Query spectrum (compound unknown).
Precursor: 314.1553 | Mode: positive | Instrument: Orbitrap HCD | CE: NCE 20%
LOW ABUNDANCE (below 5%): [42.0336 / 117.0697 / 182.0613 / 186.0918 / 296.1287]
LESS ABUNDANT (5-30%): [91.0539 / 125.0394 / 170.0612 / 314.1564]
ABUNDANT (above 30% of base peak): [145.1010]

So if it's [M+H-H2O]+, the molecule itself is 314.1553 + 17.0033 = 331.1586 Da.
5 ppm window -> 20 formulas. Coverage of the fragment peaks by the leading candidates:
C19H22FNO3 +0.7 ppm, 99%
C16H23F2NO4 -2.8 ppm, 98%
C14H23ClFN5O +3.2 ppm, 95%
C19H22FNO3 accounts for the largest share of fragment intensity and is selected (+0.7 ppm, RDBE 9).
Which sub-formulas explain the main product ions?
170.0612 C8H9FNO2+, loss of C11H12
145.1010 C11H13+, loss of C8H8FNO2
125.0394 C7H6FO+, loss of C12H15NO
91.0539 C7H7+, loss of C12H14FNO2; benzyl/tropylium
For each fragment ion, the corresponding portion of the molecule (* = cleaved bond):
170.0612 *NC(=O)COc1ccc(F)cc1
145.1010 *CC(*)(C)CCc1ccccc1
125.0394 *COc1ccc(F)cc1
91.0539 *Cc1ccccc1
Structure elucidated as CC(O)(CCc1ccccc1)CNC(=O)COc1ccc(F)cc1; its formula is C19H22FNO3.
